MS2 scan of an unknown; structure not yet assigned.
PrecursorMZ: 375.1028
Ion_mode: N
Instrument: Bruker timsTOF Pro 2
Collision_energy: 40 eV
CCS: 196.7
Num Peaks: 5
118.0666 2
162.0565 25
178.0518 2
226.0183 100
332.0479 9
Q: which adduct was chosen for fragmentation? [M-H]-. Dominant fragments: 332.0479 C15H12N2O5S-; 226.0183 C9H8NO4S-; 162.0565 C9H8NO2-. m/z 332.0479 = C15H12N2O5S-. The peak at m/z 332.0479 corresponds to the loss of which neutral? C3H7. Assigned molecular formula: C18H20N2O5S. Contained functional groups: aniline nitrogen, sulfonamide, carbamate, benzene ring. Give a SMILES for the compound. CC(C)Oc1ccc(NS(=O)(=O)c2ccc(N3CCOC3=O)cc2)cc1.
